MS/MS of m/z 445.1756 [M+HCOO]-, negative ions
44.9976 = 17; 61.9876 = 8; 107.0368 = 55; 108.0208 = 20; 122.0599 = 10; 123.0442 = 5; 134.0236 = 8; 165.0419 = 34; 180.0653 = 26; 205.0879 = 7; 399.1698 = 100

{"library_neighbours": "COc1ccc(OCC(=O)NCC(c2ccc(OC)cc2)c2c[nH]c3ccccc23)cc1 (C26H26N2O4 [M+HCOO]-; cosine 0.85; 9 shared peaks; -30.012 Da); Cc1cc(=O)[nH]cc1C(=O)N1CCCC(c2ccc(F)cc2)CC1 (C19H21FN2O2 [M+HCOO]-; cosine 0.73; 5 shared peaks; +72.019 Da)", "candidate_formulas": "C20H25ClN6O (-1.1 ppm), C21H28F3O2P (-1.3 ppm), C25H24N2O3 (-3.2 ppm), C14H30Cl2N6O3 (+4.4 ppm); 54 CHNOPSFCl formulas within 5 ppm", "formula": "C25H24N2O3", "fragments": "399.1698 C25H23N2O3-; 180.0653 C9H10NO3-; 165.0419 C8H7NO3-", "smiles": "c1cccc2c(C(CNC(=O)COc3ccc(OC)cc3)c3ccccc3)c[nH]c12", "instrument": "Orbitrap ID-X", "collision_energy": "stepped or merged NCE 15/20/60"}
